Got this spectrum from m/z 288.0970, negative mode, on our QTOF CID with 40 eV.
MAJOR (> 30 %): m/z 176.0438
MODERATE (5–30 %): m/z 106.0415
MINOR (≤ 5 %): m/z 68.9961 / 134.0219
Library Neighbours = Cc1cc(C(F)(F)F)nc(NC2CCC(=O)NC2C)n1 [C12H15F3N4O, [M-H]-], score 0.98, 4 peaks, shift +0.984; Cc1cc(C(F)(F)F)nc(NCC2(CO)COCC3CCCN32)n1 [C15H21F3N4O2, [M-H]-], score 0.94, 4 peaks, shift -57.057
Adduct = [M-H]-
Formula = C12H14F3N3O2
Fragments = 176.0438 C6H5F3N3-; 106.0415 C5H4N3-
Groups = carboxylic acid; pyrimidine; trifluoromethyl
Smiles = Cc1cc(C(F)(F)F)nc(NC2CCCC2C(=O)O)n1
